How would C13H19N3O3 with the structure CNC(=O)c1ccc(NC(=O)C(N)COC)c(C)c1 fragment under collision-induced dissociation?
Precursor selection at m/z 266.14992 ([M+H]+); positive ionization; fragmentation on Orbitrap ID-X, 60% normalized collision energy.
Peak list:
mass_to_charge: [134.05972,74.05973,44.04933,108.08045,58.02850,106.06480,93.05695,42.03370]
RelativeIntensity: [100,74,57,55,38,24,17,9]
label: ["C8H8NO+","C3H8NO+","C2H6N+","C7H10N+","C2H4NO+","C7H8N+",null,"C2H4N+"]
